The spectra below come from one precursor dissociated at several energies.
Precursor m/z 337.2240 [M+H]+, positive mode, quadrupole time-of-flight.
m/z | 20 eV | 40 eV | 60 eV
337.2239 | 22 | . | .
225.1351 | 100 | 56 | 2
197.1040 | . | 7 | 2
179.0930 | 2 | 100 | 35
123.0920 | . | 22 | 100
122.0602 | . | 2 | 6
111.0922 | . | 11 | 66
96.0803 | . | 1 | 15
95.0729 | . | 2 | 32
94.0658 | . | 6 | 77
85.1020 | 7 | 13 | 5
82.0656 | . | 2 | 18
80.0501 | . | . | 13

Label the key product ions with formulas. 225.1351 C10H17N4O2+; 179.0930 C8H11N4O+; 96.0803 C6H10N+; 94.0658 C6H8N+; 85.1020 C6H13+; 82.0656 C5H8N+; 80.0501 C5H6N+
Elemental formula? C17H28N4O3
Top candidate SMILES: CCOC(=O)c1nc(C2CCN(C(=O)C(C)C(C)(C)C)CC2)n[nH]1
